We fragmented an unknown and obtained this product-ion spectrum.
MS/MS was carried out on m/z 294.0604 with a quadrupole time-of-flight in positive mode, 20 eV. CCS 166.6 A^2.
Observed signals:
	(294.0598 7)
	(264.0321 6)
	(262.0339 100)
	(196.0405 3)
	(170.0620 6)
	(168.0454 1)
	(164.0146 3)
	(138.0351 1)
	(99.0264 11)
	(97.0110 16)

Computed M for [M+H]+: 294.0604 - 1.0073 = 293.0531
10 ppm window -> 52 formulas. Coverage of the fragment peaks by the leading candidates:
C7H12FN7OS2 +0.8 ppm, 96%
C9H7F4N5O2 -1.6 ppm, 96%
C14H12FNO3S +3.2 ppm, 96%
C10H11F3N3O2P -3.3 ppm, 96%
C17H11NO2S +7.1 ppm, 96%
The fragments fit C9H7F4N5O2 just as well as C14H12FNO3S, but the true formula is C14H12FNO3S (+3.2 ppm, RDBE 9).
Peak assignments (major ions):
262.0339 C13H9FNO2S+, loss of methanol (CH4O)
170.0620 C8H9FNO2+, loss of C6H4OS
164.0146 C8H3FNO2+, loss of C6H10OS
99.0264 C5H7S+, loss of C9H6FNO3
97.0110 C5H5S+, loss of C9H8FNO3
These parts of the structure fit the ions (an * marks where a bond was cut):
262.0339 *C(=O)c1ccc(F)c(NC(=O)Cc2cccs2)c1
170.0620 *Nc1cc(C(=O)OC)ccc1F
164.0146 *C(=O)Nc1cc(C(*)=O)ccc1F
99.0264 *Cc1cccs1
These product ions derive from O=C(OC)c1ccc(F)c(NC(=O)Cc2cccs2)c1, molecular formula C14H12FNO3S.
